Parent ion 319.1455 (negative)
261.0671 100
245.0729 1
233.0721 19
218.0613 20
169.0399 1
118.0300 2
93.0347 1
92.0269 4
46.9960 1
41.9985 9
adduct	[M-H]-
neutral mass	320.1525
formula	C20H20N2O2
diagnostic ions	41.9985 = cyanate
smiles	CC(C)COc1ccc(C(=O)Nc2cccc3ncccc23)cc1
name	4-isobutoxy-N-(5-quinolinyl)benzamide
instrument	Orbitrap ID-X
collision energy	60% (normalized)
